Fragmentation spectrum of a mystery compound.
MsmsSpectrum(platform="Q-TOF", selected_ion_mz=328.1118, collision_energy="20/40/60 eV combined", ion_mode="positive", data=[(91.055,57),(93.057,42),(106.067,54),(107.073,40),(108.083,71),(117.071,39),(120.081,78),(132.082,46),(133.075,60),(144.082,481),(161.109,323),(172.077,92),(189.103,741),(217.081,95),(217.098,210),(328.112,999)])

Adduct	[M+H]+
Formula	C17H17N3O2S
Smiles	c1(NC(=O)C2CCC(=O)N2)cccc(CSc2ccccn2)c1
